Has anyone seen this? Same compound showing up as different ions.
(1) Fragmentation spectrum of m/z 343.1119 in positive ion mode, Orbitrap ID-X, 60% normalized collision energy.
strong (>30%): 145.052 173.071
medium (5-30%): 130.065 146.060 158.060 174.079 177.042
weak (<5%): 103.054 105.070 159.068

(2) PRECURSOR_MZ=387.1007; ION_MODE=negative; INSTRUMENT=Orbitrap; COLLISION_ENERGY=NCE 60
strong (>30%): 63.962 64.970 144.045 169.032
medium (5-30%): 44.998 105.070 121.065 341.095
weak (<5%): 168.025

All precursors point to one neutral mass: 342.1046 from 343.1119 as [M+H]+, 342.1025 from 387.1007 as [M+HCOO]-.
So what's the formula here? C18H18N2O3S. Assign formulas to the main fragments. from the [M+HCOO]- precursor, 341.095 C18H17N2O3S-; 169.032 C8H9O2S-; 144.045 C9H6NO-; 64.970 HO2S-; 63.962 O2S-. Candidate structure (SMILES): o1cccc1-c1cncc(CNS(=O)(=O)c2ccc(C)c(C)c2)c1.
